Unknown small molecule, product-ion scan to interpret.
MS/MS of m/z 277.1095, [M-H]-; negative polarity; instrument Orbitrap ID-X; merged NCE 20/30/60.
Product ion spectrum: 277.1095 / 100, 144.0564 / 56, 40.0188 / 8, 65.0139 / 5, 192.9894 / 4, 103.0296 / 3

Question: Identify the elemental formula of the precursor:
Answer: C16H13N4O-
Question: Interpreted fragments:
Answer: 144.0564 C8H6N3-; 65.0139 C3HN2-; 40.0188 C2H2N-
Question: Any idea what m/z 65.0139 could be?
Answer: C3HN2-
Question: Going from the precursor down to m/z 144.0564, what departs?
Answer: C8H7NO
Question: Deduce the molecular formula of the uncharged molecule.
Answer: C16H14N4O
Question: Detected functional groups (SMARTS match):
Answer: amide; benzene ring; pyridine; pyrazole
Question: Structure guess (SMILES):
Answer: O=C(NCc1ccccc1)c1cc(-c2ccncc2)n[nH]1
